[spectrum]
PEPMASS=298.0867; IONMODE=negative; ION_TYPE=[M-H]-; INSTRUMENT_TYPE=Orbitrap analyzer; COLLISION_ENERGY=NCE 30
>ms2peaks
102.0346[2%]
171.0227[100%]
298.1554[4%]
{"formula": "C12H17N3O4S", "precursor_ion": "C12H16N3O4S-", "fragments": "171.0227 C6H7N2O2S-", "smiles": "CS(=O)(=O)c1ccc(NC(=O)NC2CCOCC2)cn1"}
